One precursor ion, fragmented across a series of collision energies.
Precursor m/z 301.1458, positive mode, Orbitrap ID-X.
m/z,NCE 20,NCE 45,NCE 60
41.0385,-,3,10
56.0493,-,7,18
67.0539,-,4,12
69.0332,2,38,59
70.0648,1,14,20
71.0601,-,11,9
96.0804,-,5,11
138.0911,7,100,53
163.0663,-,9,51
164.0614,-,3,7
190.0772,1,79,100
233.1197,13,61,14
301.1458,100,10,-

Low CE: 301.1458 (C16H18FN4O+) most intense. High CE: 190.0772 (C10H9FN3+) most intense.
Adduct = [M+H]+
Fragments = 233.1197 C12H14FN4+, 190.0772 C10H9FN3+, 138.0911 C8H12NO+, 96.0804 C6H10N+, 70.0648 C4H8N+, 69.0332 C4H5O+, 56.0493 C3H6N+
Formula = C16H17FN4O
Smiles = O=C(C1CC1)N1CCN(c2ncnc3ccc(F)cc23)CC1
